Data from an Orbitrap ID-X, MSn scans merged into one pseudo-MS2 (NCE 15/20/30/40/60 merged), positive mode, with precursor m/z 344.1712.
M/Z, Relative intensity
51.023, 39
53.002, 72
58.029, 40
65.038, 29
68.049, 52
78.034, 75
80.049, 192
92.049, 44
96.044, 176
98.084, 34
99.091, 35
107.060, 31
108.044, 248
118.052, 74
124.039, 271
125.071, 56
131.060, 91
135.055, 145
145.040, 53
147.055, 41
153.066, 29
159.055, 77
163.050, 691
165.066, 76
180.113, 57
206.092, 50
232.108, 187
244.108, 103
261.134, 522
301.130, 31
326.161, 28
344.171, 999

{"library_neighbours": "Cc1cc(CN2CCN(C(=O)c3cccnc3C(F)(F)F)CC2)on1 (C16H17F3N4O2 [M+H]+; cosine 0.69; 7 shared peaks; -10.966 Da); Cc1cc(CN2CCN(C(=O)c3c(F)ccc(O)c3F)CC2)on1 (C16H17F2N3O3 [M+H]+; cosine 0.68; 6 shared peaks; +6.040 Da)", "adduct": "[M+H]+", "candidate_formulas": "C13H26FNO8 (-0.9 ppm), C17H21N5O3 (-1.5 ppm), C14H27F2NO4S (+3.0 ppm), C11H27Cl2N7O (-4.3 ppm), C10H26FN7OS2 (+4.4 ppm); 22 CHNOPSFCl formulas within 5 ppm", "formula": "C17H21N5O3", "fragments": "261.134 C13H17N4O2+, 232.108 C12H14N3O2+, 163.050 C8H7N2O2+, 108.044 C6H6NO+, 80.049 C5H6N+", "smiles": "CNC(=O)c1ccc(C(=O)N2CCN(Cc3cc(C)no3)CC2)cn1"}
